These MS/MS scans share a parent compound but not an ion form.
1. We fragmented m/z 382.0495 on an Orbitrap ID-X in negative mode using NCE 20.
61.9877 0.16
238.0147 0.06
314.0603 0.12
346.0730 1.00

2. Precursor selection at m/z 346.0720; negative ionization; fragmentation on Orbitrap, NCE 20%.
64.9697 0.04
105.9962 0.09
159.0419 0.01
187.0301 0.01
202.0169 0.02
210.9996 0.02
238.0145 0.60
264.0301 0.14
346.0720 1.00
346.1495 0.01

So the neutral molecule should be 347.0801 from 382.0495 as [M+Cl]-, 347.0793 from 346.0720 as [M-H]-.
- What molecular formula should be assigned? C15H16F3NO3S
- What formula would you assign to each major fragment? from the [M+Cl]- precursor, 346.0730 C15H15F3NO3S-
- Please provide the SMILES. CC(Cc1ccco1)NS(=O)(=O)Cc1ccc(C(F)(F)F)cc1
